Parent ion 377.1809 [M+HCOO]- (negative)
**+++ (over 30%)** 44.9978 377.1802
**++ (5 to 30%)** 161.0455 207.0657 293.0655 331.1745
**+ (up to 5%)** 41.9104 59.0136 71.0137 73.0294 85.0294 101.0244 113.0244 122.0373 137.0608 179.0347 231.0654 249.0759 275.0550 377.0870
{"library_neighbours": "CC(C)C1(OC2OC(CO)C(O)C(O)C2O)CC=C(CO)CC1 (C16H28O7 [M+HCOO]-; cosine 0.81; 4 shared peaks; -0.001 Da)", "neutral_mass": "332.1835", "candidate_formulas": "C13H20N10O (+1.6 ppm), C16H28O7 (-2.4 ppm), C12H25ClN8O (-3.9 ppm); 15 CHNOPSFCl formulas within 5 ppm", "formula": "C16H28O7", "fragments": "331.1745 C16H27O7-, 207.0657 C11H11O4-, 161.0455 C6H9O5-, 44.9978 CHO2-", "smiles": "CC12CCC(CC1OC1OC(CO)C(O)C(O)C1O)C(C)(C)O2", "name": "(1R,4S,6R)-1,3,3-Trimethyl-2-oxabicyclo[2.2.2]oct-6-yl beta-D-glucopyranoside", "instrument": "Orbitrap ID-X, MSn scans merged into one pseudo-MS2", "collision_energy": "stepped or merged NCE 15/20/30/40/60"}
